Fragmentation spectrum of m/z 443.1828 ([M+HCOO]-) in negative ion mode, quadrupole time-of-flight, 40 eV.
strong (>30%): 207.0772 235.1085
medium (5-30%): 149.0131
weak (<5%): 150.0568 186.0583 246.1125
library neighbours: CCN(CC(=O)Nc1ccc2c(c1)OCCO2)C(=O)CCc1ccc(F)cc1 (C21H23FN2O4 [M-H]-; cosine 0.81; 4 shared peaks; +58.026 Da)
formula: C22H26N2O5
fragments: 235.1085 C12H15N2O3-; 207.0772 C10H11N2O3-
smiles: CCN(CC(=O)Nc1ccc2c(c1)OCCO2)C(=O)CCc1ccccc1OC
